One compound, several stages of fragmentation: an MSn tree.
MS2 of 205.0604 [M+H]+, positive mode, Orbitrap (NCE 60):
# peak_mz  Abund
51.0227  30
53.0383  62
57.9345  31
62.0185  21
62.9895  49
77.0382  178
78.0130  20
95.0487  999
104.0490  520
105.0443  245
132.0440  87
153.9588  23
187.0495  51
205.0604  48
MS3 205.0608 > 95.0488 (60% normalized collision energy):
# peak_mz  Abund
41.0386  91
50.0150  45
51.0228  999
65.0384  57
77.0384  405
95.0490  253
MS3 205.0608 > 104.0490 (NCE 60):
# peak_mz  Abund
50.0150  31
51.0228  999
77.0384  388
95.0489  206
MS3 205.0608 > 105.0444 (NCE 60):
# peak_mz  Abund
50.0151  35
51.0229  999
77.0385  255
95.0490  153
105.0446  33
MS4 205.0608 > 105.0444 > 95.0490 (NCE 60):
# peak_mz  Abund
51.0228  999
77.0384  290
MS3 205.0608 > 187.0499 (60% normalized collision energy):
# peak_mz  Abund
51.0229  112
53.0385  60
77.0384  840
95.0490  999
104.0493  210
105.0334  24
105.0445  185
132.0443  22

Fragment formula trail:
C10H9N2O3+ -(H2O)-> C10H7N2O2+
Question: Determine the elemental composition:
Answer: C10H8N2O3
Question: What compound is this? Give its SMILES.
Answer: c1ccccc1-n1cc(O)c(C(=O)O)n1
